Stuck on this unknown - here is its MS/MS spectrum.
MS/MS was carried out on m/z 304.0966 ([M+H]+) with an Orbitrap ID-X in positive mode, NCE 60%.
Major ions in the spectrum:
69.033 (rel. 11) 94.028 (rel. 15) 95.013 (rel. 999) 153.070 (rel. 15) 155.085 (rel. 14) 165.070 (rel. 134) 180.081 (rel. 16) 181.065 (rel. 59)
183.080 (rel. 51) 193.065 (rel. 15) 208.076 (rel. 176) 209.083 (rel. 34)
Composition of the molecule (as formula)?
C19H13NO3
Assigned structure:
c1ccc2cc(-c3ccc(NC(=O)c4ccco4)cc3)oc2c1
